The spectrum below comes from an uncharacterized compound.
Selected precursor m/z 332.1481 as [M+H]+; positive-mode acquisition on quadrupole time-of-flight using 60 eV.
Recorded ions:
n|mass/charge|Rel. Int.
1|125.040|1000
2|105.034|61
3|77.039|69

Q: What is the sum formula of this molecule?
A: C16H20F3NO3
Q: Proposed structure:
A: Fc1cc(CN2CCOC3(CCOCC3)C2)ccc1OC(F)F
